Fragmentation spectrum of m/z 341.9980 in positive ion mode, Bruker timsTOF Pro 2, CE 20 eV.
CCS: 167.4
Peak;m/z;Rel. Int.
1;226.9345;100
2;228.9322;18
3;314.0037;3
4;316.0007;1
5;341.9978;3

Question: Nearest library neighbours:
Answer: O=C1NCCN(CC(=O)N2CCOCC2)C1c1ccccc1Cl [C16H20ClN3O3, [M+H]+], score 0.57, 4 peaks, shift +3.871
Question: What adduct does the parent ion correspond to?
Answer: [M+H]+
Question: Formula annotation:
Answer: C13H12BrNO5
Question: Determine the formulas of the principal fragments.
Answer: 314.0037 C12H13BrNO4+; 226.9345 C8H4BrO3+
Question: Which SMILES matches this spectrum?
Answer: CC1(NC(=O)c2cc(Br)c3c(c2)OCO3)CCOC1=O
